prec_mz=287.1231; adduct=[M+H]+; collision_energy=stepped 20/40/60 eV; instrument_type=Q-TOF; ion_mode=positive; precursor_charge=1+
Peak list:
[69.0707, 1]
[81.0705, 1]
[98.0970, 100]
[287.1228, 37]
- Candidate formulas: C21H15F (+0.2 ppm), C13H19FN2O2S (+2.4 ppm), C12H21ClF2O3 (+3.8 ppm), C8H20ClFN6S (+5.4 ppm), C14H20FO3P (+8.4 ppm); 30 CHNOPSFCl formulas within 10 ppm
- What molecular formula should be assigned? C13H19FN2O2S
- Molecular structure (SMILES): Cc1cccc(F)c1S(=O)(=O)NC1CCCNCC1
